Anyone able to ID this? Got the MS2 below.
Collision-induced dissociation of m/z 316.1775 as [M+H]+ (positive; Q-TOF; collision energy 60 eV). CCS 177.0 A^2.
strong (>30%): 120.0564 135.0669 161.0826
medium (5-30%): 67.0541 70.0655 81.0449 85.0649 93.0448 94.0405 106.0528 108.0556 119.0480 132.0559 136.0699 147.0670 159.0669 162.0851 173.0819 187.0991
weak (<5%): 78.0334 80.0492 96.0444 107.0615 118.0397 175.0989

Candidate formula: C16H21N5O2. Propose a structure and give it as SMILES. O=C(C1CCCCO1)N1CCC(Nc2ccc3nccn3n2)C1.
